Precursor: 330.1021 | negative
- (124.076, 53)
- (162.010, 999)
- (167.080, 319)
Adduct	[M-H]-
Neutral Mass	331.1088
Formula	C17H18ClN3O2
Precursor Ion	C17H17ClN3O2-
Fragments	162.010 C9H5ClN-; 124.076 C7H10NO-
Smiles	C(=O)(NC1(C(N)=O)CCCCC1)c1ccc(Cl)c2ncccc12
Instrument	Bruker timsTOF Pro 2
Collision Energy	60 eV
Ccs	177.9
